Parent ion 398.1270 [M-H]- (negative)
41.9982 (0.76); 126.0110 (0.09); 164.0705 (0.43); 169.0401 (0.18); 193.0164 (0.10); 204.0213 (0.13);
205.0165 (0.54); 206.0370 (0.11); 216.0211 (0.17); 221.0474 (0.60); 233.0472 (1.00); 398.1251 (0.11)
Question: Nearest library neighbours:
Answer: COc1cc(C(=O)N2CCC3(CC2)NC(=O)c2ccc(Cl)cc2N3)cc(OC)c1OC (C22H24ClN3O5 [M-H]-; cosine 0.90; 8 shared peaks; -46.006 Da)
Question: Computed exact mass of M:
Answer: 399.1350
Question: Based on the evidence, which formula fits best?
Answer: C21H22ClN3O3
Question: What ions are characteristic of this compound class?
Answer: 41.9982 = cyanate
Question: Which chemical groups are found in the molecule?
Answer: amide, lactam, aniline nitrogen, benzene ring, piperidine, aryl chloride
Question: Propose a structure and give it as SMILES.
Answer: c1cc(C(=O)N2CCC3(CC2)NC(=O)c2cccc(Cl)c2N3)ccc1OCC
Question: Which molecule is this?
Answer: 8'-CHLORO-1-(4-ETHOXYBENZOYL)-3',4'-DIHYDRO-1'H-SPIRO[PIPERIDINE-4,2'-QUINAZOLIN]-4'-ONE
Question: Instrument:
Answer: Orbitrap ID-X, MSn scans merged into one pseudo-MS2
Question: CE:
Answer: merged NCE 20/30/40/60
